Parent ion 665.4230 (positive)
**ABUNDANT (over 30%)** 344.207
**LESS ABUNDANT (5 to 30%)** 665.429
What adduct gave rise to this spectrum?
[2M+Na]+
Formula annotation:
C16H27N5O2
Degrees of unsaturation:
6
MS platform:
Bruker timsTOF Pro 2
CE:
20 eV
Collision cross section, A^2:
252.6
